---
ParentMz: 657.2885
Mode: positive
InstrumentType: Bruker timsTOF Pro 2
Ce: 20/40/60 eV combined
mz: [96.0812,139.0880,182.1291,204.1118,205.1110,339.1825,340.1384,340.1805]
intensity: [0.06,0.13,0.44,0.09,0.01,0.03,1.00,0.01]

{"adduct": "[2M+Na]+", "neutral_mass": "317.1488", "formula": "C15H19N5O3", "fragments": "340.1384 C15H19N5NaO3+; 204.1118 C9H15N3NaO+; 182.1291 C9H16N3O+; 139.0880 C7H11N2O+; 96.0812 C6H10N+", "rdbe": "9", "smiles": "O=C1NCCN1C1CCN(Cc2nc(-c3ccoc3)no2)CC1"}
